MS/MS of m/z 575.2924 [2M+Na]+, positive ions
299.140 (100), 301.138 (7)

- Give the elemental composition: C12H24N2O3S
- Instrument: Bruker timsTOF Pro 2
- Which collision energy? 20 eV
- CCS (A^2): 233.8
